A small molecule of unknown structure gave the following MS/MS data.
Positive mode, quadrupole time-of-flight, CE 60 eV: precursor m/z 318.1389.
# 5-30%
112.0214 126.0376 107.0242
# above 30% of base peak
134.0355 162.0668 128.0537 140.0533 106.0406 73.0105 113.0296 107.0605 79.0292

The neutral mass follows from [M+H]+ as 318.1389 - 1.0073 = 317.1316 Da.
Of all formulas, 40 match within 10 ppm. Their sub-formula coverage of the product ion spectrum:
C12H20FN5O2S -1.7 ppm, 100%
C15H19N5OS +1.9 ppm, 100%
C13H24N3O2PS -3.3 ppm, 100%
Parsimony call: C15H19N5OS (+1.9 ppm, RDBE 9) beats C12H20FN5O2S, which covers the fragments equally but needs more heteroatom kinds.
Assigned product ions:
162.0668 C8H8N3O+, loss of C7H12N2S
140.0533 C7H10NS+, loss of C8H10N4O
134.0355 C6H4N3O+, loss of C9H16N2S
128.0537 C6H10NS+, loss of C9H10N4O
106.0406 C5H4N3+, loss of C10H16N2OS
Suggested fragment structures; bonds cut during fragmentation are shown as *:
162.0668 *C(=O)Nc1cnc(C2CC2)nc1
140.0533 *CC(C)c1ncc(C)s1
128.0537 *C(C)c1ncc(C)s1
So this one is 1-(2-cyclopropylpyrimidin-5-yl)-3-[2-(5-methyl-1,3-thiazol-2-yl)propyl]urea, C15H19N5OS, with SMILES Cc1cnc(C(C)CNC(=O)Nc2cnc(C3CC3)nc2)s1.
